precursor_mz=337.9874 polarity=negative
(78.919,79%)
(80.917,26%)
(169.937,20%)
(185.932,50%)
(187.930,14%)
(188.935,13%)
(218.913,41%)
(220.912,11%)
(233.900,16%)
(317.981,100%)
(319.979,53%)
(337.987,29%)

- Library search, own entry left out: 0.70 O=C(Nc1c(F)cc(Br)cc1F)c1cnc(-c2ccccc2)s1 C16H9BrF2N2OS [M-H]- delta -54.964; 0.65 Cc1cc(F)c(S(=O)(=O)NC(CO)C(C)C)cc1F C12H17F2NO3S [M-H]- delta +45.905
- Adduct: [M-H]-
- Molecular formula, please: C11H15BrFNO3S
- What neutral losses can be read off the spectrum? FH (hydrogen fluoride) to 317.981
- Detected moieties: alcohol, sulfonamide, benzene ring, aryl fluoride, aryl bromide
- Please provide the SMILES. CC(C)C(CO)NS(=O)(=O)c1cc(Br)ccc1F
- MS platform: Bruker timsTOF Pro 2
- CE: stepped 20/40/60 eV
- Collision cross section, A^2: 161.4
